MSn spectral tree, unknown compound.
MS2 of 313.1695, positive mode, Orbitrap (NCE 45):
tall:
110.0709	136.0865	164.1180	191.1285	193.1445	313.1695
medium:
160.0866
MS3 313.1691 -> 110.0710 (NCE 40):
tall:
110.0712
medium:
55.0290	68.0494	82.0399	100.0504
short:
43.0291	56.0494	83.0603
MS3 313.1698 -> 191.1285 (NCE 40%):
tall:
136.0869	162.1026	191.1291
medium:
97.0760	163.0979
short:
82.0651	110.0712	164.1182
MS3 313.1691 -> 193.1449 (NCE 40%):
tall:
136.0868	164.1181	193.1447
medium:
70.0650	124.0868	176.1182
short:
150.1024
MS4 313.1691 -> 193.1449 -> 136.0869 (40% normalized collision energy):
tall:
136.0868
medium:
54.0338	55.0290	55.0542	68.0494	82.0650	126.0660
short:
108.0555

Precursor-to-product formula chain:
C14H25N4O2S+ -(C9H17NO2S)-> C5H8N3+
C14H25N4O2S+ -(C4H10O2S)-> C10H15N4+
C14H25N4O2S+ -(C4H8O2S)-> C10H17N4+ -(C3H7N)-> C7H10N3+
Adduct	[M+H]+
Formula	C14H24N4O2S
Smiles	CC(C)CS(=O)(=O)N1CCCC(c2nnc3n2CCC3)C1
